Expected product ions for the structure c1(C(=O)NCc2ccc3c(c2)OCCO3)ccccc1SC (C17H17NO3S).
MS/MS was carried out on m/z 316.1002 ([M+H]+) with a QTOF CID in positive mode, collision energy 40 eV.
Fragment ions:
# mz  height  annotation
77.0379  5  C6H5+
91.0543  3  C7H7+
103.0537  3  C8H7+
121.0667  7
123.0446  9  C7H7O2+
131.0491  3  C9H7O+
149.0606  100  C9H9O2+
151.0230  5  C8H7OS+
CCS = 174.8
